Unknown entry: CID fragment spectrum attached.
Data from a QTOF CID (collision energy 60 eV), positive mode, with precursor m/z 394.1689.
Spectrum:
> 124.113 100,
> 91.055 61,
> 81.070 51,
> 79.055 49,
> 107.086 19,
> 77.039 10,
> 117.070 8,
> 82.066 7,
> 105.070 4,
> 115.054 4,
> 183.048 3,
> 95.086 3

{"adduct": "[M+H]+", "neutral_mass": "393.1610", "fragments": "124.113 C8H14N+; 107.086 C8H11+; 91.055 C7H7+; 81.070 C6H9+; 79.055 C6H7+", "formula": "C20H27NO5S", "rdbe": "8", "smiles": "O=C(O)C1CC2CCCCC2N1C(=O)CS(=O)(=O)CCCc1ccccc1", "name": "1-[2-(3-phenylpropanesulfonyl)acetyl]-octahydro-1H-indole-2-carboxylic acid"}
